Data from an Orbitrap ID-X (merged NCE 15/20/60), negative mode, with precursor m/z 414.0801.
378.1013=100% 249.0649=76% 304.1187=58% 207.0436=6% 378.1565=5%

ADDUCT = [M+Cl]-
NEUTRAL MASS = 379.1103
CANDIDATE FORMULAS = C13H22ClF4N3OS (-0.3 ppm), C19H17N5O2S (+1.1 ppm), C9H21ClF2N7O3P (+1.8 ppm); 59 CHNOPSFCl formulas within 5 ppm
FORMULA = C19H17N5O2S
PRECURSOR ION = C19H17ClN5O2S-
CLASS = Phenylpyridines
SMILES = N#Cc1c(N)nc(SCC(N)=O)c(C#N)c1-c1ccc(OCC2CC2)cc1
NAME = BAY 60-6583
